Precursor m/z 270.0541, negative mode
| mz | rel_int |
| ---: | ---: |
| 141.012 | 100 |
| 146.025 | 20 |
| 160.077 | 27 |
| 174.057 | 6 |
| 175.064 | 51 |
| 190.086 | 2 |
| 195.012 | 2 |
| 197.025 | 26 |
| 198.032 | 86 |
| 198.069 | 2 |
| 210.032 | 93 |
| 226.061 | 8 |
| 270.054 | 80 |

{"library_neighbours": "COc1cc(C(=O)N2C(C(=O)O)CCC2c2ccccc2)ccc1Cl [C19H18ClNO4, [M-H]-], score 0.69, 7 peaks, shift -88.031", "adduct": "[M-H]-", "candidate_formulas": "C12H14ClNO4 (+0.9 ppm), C11H6FN7O (-1.5 ppm), C14H5N7 (+2.7 ppm); 31 CHNOPSFCl formulas within 10 ppm", "formula": "C12H14ClNO4", "rdbe": "6", "smiles": "CCN(CC(=O)O)C(=O)c1ccc(Cl)c(OC)c1", "instrument": "Bruker timsTOF Pro 2", "collision_energy": "stepped 20/40/60 eV", "ccs": "159.3"}
